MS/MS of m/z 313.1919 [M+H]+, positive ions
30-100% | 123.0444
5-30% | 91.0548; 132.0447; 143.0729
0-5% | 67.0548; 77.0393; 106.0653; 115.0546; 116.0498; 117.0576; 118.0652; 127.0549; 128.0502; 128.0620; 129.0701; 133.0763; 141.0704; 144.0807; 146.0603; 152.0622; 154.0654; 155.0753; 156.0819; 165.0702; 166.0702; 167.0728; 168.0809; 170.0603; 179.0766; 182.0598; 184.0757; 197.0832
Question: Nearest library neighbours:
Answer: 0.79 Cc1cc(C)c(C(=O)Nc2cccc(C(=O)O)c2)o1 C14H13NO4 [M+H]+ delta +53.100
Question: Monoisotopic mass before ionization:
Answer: 312.1838
Question: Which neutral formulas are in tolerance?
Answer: C14H27F3N2S (-0.3 ppm), C11H26ClFN6O (+1.8 ppm), C19H24N2O2 (+2.7 ppm), C9H22F2N8O2 (+4.0 ppm), C13H26F2N2O4 (-4.6 ppm); 25 CHNOPSFCl formulas within 10 ppm
Question: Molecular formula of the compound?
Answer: C19H24N2O2
Question: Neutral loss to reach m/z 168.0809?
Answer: C7H15NO2
Question: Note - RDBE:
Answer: 9
Question: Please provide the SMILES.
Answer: Cc1coc(C)c1C(=O)Nc1cccc2c1CN(CC(C)C)C2
Question: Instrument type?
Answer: Bruker timsTOF Pro 2
Question: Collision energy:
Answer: 60 eV
Question: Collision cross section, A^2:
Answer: 181.5
